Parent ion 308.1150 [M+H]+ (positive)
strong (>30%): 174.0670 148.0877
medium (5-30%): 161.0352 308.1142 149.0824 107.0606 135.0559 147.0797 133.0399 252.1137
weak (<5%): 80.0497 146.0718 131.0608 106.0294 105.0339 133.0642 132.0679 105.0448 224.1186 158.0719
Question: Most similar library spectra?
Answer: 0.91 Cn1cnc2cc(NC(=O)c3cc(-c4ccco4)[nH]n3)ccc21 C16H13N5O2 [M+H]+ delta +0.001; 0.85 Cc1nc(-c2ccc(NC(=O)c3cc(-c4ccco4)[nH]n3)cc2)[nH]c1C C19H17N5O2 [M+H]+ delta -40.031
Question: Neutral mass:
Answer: 307.1069
Question: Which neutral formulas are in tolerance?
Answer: C16H13N5O2 (+2.6 ppm), C12H21NO6S (-4.0 ppm), C8H17F4N5OS (-4.1 ppm); 39 CHNOPSFCl formulas within 10 ppm
Question: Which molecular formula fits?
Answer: C16H13N5O2
Question: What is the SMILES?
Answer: Cn1cnc2ccc(NC(=O)c3cc(-c4ccco4)[nH]n3)cc21
Question: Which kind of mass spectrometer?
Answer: Bruker timsTOF Pro 2
Question: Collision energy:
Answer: 40 eV
Question: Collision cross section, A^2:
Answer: 178.4
